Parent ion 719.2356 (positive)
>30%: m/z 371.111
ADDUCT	[2M+Na]+
FORMULA	C19H16N4O3
INSTRUMENT	Bruker timsTOF Pro 2
COLLISION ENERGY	20 eV
CCS	253.8
